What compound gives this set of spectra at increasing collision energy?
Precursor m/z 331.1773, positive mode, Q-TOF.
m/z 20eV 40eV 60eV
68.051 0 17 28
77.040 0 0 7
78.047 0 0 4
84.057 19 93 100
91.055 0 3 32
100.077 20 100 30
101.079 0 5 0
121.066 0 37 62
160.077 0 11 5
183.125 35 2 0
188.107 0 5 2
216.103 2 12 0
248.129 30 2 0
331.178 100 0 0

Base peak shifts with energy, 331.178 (C17H23N4O3+) first, then 84.057 (C3H6N3+) at the top of the ramp.
ADDUCT: [M+H]+
FRAGMENTS: 248.129 C14H18NO3+; 216.103 C13H14NO2+; 183.125 C8H15N4O+; 160.077 C10H10NO+; 121.066 C8H9O+; 100.077 C5H10NO+; 91.055 C7H7+; 84.057 C3H6N3+
FORMULA: C17H22N4O3
SMILES: COc1cccc(CC(=O)N2CC(OC)CC2c2nncn2C)c1
